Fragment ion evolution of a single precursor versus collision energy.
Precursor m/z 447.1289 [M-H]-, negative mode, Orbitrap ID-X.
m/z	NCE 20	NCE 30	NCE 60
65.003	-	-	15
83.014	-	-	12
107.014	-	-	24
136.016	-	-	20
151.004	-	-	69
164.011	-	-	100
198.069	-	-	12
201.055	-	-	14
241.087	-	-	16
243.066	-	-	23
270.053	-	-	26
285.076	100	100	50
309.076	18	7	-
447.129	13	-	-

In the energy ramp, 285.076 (C16H13O5-) starts as the base peak and 164.011 (C8H4O4-) ends as it.
formula	C22H24O10
name	Isosakuranin
smiles	COc1ccc(C2CC(=O)c3c(O)cc(OC4OC(CO)C(O)C(O)C4O)cc3O2)cc1
reported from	Prunus verecunda, Prunus leveilleana, Prunus serrulata, Prunus cerasoides
